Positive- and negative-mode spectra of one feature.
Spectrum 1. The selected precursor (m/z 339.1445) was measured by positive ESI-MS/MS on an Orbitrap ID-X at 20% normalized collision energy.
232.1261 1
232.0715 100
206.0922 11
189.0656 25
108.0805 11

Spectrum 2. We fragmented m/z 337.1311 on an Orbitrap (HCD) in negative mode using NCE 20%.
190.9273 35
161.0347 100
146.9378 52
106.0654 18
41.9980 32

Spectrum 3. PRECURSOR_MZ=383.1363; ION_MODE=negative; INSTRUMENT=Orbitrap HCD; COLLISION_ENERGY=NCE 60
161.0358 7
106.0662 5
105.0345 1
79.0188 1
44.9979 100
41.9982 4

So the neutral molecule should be 338.1372 from 339.1445 as [M+H]+; 338.1384 from 337.1311 as [M-H]-; 338.1381 from 383.1363 as [M+HCOO]-.
1. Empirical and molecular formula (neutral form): C18H18N4O3
2. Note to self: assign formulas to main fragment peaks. from the [M+HCOO]- precursor, 161.0358 C8H5N2O2-, 106.0662 C7H8N-, 41.9982 CNO-
3. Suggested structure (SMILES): Cc1cccc(NC(=O)NCCn2nc(-c3ccco3)ccc2=O)c1
